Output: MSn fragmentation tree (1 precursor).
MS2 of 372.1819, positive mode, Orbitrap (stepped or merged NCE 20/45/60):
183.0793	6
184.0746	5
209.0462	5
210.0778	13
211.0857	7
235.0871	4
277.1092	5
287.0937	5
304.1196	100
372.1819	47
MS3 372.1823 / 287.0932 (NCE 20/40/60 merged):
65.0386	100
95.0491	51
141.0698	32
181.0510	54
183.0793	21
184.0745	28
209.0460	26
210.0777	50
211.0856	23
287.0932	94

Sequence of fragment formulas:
C22H22N5O+, minus C5H11N gives C17H11N4O+
Adduct	[M+H]+
Formula	C22H21N5O
Smiles	Nc1ncnc2c1c(-c1ccc(Oc3ccccc3)cc1)nn2C1CCCC1
